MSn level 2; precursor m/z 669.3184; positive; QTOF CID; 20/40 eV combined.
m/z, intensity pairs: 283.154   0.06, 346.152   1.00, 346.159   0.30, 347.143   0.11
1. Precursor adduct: [2M+Na]+
2. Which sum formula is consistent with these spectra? C19H21N3O2
